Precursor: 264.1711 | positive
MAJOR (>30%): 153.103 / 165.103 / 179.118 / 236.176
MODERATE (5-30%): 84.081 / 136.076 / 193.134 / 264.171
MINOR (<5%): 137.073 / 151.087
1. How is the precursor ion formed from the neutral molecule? [M+H]+
2. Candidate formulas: C7H21N9S (-0.9 ppm), C14H21N3O2 (+1.7 ppm), C13H26ClNO2 (-5.3 ppm), C7H18FN9O (+7.6 ppm); 7 CHNOPSFCl formulas within 10 ppm
3. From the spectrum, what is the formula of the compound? C14H21N3O2
4. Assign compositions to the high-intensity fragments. 236.176 C13H22N3O+; 193.134 C11H17N2O+; 179.118 C10H15N2O+; 165.103 C9H13N2O+; 153.103 C8H13N2O+
5. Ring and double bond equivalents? 6
6. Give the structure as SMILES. CCOc1cccc(CN2CCCNC(=O)C2C)n1
7. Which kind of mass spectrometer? Bruker timsTOF Pro 2
8. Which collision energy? 20 eV
9. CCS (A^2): 160.1
